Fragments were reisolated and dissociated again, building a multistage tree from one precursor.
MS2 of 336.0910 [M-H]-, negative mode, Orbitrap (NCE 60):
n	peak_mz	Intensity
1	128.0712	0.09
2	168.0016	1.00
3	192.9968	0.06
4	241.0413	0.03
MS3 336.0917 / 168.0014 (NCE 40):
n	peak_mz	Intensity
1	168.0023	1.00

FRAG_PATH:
C16H16ClFN3O2-, minus C8H12N2O2 gives C8H4ClFN-
1. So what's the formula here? C16H17ClFN3O2
2. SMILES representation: CNC(=O)C1CCCCN1C(=O)c1[nH]c2ccc(F)cc2c1Cl
